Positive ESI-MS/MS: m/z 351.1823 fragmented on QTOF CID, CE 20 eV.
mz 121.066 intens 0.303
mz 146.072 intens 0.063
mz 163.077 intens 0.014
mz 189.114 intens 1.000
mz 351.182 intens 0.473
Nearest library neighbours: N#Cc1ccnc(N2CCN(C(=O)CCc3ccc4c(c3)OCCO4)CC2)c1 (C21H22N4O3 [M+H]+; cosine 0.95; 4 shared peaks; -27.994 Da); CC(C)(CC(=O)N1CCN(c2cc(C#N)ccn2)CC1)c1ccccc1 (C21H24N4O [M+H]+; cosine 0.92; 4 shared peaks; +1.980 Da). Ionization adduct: [M+H]+. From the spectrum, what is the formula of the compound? C20H22N4O2. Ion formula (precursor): C20H23N4O2+. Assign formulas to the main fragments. 189.114 C10H13N4+, 146.072 C8H8N3+, 121.066 C8H9O+. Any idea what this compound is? 2-{4-[3-(4-methoxyphenyl)propanoyl]piperazin-1-yl}pyridine-4-carbonitrile. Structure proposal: c1cc(CCC(=O)N2CCN(c3cc(C#N)ccn3)CC2)ccc1OC.
